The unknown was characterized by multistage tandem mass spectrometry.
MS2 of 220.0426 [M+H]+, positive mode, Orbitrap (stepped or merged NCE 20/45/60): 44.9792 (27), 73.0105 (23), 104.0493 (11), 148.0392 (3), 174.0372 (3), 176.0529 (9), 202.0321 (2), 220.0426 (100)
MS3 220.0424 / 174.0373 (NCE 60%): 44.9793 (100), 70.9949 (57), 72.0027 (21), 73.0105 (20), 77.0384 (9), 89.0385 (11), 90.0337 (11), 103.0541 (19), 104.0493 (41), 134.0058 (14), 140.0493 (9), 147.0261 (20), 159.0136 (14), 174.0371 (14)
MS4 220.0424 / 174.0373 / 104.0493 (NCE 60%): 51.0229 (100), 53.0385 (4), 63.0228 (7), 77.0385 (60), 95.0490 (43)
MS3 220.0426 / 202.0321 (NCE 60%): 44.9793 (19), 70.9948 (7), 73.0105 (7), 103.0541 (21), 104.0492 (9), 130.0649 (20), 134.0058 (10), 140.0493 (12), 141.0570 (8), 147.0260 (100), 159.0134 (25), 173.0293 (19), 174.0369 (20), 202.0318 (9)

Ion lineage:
C11H10NO2S+, minus CH2O2 gives C10H8NS+
C11H10NO2S+, minus H2O gives C11H8NOS+
- Deduce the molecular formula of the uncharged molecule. C11H9NO2S
- Resolved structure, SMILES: c1cc(-c2nc(C)cs2)ccc1C(=O)O
